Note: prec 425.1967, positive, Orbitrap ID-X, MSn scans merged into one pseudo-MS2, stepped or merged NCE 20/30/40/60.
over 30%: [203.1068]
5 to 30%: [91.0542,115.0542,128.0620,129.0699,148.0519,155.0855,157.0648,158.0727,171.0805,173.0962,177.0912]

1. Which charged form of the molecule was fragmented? [M+H]+
2. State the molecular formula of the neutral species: C25H28O6
3. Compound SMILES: COc1c(CC(=O)c2cc3c(cc2O)OC(C)(C)C(O)C3)ccc2c1C=CC(C)(C)O2
4. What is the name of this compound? Dihydromunduletone
